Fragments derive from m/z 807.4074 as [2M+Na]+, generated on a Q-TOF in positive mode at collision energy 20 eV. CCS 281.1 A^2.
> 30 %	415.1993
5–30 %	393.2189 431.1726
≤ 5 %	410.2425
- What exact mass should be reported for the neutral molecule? 392.2100
- Assigned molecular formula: C24H28N2O3
- What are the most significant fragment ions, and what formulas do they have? 415.1993 C24H28N2NaO3+
